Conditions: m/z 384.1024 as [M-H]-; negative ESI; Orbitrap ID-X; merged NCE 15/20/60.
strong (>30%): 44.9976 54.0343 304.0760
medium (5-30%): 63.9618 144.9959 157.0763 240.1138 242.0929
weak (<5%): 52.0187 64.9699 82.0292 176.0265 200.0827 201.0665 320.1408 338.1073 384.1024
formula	C19H19N3O4S
smiles	Cn1nc(-c2ccccc2)cc1C(=O)N1CC(S(=O)(=O)Cc2ccco2)C1
